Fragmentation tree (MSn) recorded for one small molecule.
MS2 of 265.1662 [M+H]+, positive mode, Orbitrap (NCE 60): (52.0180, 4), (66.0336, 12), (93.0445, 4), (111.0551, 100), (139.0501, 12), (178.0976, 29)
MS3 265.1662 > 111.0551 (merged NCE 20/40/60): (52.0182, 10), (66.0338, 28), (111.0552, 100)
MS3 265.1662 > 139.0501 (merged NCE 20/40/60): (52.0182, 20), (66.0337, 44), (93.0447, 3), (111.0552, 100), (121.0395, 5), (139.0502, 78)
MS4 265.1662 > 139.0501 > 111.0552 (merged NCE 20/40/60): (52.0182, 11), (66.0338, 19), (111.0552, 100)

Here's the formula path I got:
C13H21N4O2+ -(C8H14N2O)-> C5H7N2O+
Which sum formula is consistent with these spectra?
C13H20N4O2
Give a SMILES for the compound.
Cc1cnc(C(=O)N(C)CCN2CCOCC2)cn1
